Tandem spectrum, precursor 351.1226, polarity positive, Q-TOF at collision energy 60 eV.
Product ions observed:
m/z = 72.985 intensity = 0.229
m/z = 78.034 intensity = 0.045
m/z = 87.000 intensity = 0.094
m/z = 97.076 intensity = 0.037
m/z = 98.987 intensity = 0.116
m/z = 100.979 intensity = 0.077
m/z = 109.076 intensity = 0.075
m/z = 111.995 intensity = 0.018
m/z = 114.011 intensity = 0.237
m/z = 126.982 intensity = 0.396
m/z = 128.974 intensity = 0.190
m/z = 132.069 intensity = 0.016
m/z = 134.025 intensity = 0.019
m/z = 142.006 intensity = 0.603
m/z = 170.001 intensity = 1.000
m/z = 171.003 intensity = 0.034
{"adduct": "[M+H]+", "formula": "C16H19ClN4O3", "groups": "amide; methoxy; pyridine; pyrazole; aryl chloride", "smiles": "c1(C(=O)NC2CCOC2c2cnn(C)c2C)cnc(OC)c(Cl)c1", "name": "5-chloro-N-[(2R,3S)-2-(1,5-dimethyl-1H-pyrazol-4-yl)oxolan-3-yl]-6-methoxypyridine-3-carboxamide"}
